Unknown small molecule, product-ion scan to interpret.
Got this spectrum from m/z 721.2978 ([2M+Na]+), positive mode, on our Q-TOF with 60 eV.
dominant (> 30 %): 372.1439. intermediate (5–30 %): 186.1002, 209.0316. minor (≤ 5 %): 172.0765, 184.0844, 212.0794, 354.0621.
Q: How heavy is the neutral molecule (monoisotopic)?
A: 349.1539
Q: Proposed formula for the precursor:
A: C38H38N10NaO4+
Q: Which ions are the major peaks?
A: 372.1439 C19H19N5NaO2+; 186.1002 C9H13N3Na+
Q: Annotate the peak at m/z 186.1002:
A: C9H13N3Na+
Q: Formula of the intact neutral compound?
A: C19H19N5O2
Q: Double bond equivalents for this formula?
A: 13
Q: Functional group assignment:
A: amide; benzene ring; piperidine; pyrazole; pyrimidine
Q: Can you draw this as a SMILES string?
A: O=C(c1nn(-c2ccccc2)cc1O)N1CCCCC1c1ncccn1
